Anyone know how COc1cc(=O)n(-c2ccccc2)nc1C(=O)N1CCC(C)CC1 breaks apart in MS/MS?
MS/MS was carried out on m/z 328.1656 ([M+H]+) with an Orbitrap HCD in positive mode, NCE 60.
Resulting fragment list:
strong (>30%): 55.054 [C4H7+] 77.039 [C6H5+] 95.049 [C6H7O+] 105.045
medium (5-30%): 53.039 [C4H5+] 83.086 [C6H11+] 126.092 [C7H12NO+]
weak (<5%): 51.023 [C4H3+] 69.070 [C5H9+] 84.081 [C5H10N+] 97.065 [C6H9O+] 98.097 [C6H12N+]
